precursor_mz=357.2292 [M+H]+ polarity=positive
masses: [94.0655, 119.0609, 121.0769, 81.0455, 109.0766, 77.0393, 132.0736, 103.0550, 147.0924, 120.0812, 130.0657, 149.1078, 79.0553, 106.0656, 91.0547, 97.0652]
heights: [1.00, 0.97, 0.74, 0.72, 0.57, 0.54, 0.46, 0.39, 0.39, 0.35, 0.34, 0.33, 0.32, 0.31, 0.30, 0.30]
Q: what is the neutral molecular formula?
C20H28N4O2
What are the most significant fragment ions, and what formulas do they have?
121.0769 C7H9N2+, 119.0609 C7H7N2+, 94.0655 C6H8N+
RDBE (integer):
9
Structure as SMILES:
CCn1nccc1C1OCCCC1CNCCc1cccc(C(N)=O)c1
Proper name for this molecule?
3-[2-({[(2R,3S)-2-(1-ethyl-1H-pyrazol-5-yl)oxan-3-yl]methyl}amino)ethyl]benzamide
Instrument:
Bruker timsTOF Pro 2
Collision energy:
60 eV
Collision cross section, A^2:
189.5
